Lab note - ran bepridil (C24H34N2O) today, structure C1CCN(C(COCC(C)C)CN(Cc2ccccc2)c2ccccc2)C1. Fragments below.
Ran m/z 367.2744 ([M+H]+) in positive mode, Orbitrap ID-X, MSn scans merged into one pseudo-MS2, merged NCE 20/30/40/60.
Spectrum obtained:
idx,mz,Relative intensity,label
1,84.081,100,C5H10N+
2,184.169,66,C11H22NO+
3,91.054,24,C7H7+
4,367.274,10,C24H35N2O+
5,55.054,9,C4H7+
6,42.034,8,C2H4N+
7,196.112,6,C14H14N+
8,65.038,4,C5H5+
9,56.049,3,C3H6N+
10,110.096,3,C7H12N+
11,296.201,2,C20H26NO+
